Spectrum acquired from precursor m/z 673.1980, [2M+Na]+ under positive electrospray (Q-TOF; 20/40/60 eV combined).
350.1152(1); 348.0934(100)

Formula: C15H14F3N3O2
